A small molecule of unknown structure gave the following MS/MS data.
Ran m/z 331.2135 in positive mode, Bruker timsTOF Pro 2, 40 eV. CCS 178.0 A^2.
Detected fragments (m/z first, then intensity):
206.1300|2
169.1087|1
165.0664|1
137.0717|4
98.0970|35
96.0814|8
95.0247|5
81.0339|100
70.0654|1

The [M+H]+ assignment implies a neutral mass of 331.2135 - 1.0073 = 330.2062 Da.
Elemental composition C18H26N4O2 (+2.0 ppm, RDBE 8), picked from 19 formulas within 10 ppm.
Subformula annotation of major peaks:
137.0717 C7H9N2O+, loss of C11H18N2O
98.0970 C6H12N+, loss of C12H15N3O2
96.0814 C6H10N+, loss of C12H17N3O2
95.0247 C4H3N2O+, loss of C14H24N2O
81.0339 C5H5O+, loss of C13H22N4O
Explained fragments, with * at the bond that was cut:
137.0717 *C(=O)c1ccnn1CCC
98.0970 *C1CCN(C)CC1
96.0814 *C1CCN(C)CC1
95.0247 *C(=O)c1ccnn1*
Conclusion: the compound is CCCn1nccc1C(=O)N(Cc1ccco1)C1CCN(C)CC1, formula C18H26N4O2.
